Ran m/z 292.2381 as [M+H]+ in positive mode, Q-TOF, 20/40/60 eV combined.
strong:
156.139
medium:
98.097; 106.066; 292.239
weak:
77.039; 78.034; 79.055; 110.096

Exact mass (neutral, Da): 291.2311
Precursor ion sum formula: C17H30N3O+
Fragment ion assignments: 156.139 C9H18NO+; 106.066 C7H8N+; 98.097 C6H12N+
Peak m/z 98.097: C6H12N+
Name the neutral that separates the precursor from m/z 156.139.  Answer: C8H12N2
Formula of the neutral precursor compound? C17H29N3O
What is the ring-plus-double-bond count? 5
functional_groups: alcohol, tertiary amine, pyridine, piperidine
Give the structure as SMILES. CC(O)CN1CCC(CN(C)C(C)c2cccnc2)CC1
